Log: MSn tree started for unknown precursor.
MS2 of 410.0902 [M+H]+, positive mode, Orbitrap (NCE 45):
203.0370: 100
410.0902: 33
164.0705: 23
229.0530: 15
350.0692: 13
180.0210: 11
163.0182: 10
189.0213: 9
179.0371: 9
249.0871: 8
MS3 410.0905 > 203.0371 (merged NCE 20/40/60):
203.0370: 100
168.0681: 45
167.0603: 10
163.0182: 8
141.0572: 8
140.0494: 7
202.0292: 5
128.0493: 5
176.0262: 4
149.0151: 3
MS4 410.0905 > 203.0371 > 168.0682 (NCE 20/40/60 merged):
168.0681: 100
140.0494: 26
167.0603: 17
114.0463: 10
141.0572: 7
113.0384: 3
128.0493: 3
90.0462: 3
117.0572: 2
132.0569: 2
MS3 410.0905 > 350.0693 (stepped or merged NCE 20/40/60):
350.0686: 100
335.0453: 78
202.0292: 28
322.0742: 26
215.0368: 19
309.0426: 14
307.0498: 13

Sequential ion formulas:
C21H17ClN3O4+ -(C2H4O2)-> C19H13ClN3O2+
formula	C21H16ClN3O4
smiles	COc1cccc(OC)c1-c1cc(C(=O)O)nn1-c1ccnc2cc(Cl)ccc12
